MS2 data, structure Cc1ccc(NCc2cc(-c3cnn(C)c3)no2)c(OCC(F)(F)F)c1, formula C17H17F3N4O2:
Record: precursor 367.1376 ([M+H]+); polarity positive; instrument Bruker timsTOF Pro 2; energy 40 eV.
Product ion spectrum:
S [> 30 %]: 122.0607 205.0717
M [5–30 %]: 94.0656 [C6H8N+] 134.0607 135.0687 218.0793 [C10H11F3NO+]
